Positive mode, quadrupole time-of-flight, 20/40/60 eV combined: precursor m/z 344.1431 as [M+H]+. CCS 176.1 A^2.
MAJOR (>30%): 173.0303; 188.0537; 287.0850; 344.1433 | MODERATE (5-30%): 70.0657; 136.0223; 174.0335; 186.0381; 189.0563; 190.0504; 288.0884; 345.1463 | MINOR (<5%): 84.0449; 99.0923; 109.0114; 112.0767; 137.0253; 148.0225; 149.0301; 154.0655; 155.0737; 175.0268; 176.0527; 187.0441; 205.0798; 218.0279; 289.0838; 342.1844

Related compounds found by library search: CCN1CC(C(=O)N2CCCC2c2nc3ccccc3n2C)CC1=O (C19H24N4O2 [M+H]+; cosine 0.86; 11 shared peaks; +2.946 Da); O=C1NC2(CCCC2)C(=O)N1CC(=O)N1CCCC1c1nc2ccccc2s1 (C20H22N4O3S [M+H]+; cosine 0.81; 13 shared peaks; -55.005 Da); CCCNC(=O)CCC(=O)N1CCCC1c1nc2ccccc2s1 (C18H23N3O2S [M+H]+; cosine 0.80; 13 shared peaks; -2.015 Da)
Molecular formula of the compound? C18H21N3O2S
Looking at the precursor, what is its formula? C18H22N3O2S+
Diagnostic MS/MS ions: 70.0657 = pyrrolinium (proline/pyrrolidine immonium)
Inferred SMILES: CCN1CC(C(=O)N2CCCC2c2nc3ccccc3s2)CC1=O
